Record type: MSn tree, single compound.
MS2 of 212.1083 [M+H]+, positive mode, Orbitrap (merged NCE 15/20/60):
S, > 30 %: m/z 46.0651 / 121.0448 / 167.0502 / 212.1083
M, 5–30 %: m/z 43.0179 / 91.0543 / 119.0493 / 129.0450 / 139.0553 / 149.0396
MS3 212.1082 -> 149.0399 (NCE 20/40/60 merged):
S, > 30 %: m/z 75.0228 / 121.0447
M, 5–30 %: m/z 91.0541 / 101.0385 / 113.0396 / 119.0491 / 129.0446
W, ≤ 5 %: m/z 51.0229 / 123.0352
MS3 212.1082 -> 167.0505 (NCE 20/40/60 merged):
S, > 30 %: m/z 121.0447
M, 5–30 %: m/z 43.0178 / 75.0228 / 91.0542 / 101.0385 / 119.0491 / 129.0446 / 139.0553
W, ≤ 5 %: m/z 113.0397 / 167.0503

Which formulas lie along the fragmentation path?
C11H15FNO2+ -(C2H9NO)-> C9H6FO+
C11H15FNO2+ -(C2H7N)-> C9H8FO2+
1. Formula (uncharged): C11H14FNO2
2. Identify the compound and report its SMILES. CN(C)C(C)(C(=O)O)c1ccc(F)cc1
